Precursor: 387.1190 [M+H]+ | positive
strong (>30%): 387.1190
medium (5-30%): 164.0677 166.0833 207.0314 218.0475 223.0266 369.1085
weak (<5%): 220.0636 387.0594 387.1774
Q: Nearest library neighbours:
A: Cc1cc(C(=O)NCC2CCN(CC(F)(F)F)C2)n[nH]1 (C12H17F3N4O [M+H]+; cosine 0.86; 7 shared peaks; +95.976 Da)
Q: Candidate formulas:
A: C18H24FO4PS (+0.1 ppm), C19H24ClFO3S (-0.4 ppm), C17H18ClF3N4O (-1.0 ppm), C13H19FN8OS2 (+2.6 ppm); 77 CHNOPSFCl formulas within 5 ppm
Q: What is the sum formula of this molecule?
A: C17H18ClF3N4O
Q: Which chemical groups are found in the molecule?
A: amide, tertiary amine, benzene ring, pyrrolidine, pyrazole, trifluoromethyl, aryl chloride
Q: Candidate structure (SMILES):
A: C(NC(=O)c1cc(-c2ccccc2Cl)n[nH]1)C1CCN(CC(F)(F)F)C1
Q: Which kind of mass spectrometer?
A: Orbitrap ID-X
Q: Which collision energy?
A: NCE 20%
